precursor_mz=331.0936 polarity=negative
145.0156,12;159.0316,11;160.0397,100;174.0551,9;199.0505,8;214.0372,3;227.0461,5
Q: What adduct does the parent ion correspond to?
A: [M-H]-
Q: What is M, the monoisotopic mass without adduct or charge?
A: 332.1008
Q: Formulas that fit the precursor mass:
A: C16H16N2O6 (+0.1 ppm), C15H22FO3PS (-0.8 ppm), C10H22Cl2N4O4 (-2.8 ppm), C16H17ClN4O2 (-9.4 ppm); 79 CHNOPSFCl formulas within 10 ppm
Q: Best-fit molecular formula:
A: C16H16N2O6
Q: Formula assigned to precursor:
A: C16H15N2O6-
Q: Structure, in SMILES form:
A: CN1C(=O)c2ccc(C(=O)N3CCOC(CC(=O)O)C3)cc2C1=O
Q: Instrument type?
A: Bruker timsTOF Pro 2
Q: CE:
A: 60 eV
Q: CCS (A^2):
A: 180.3
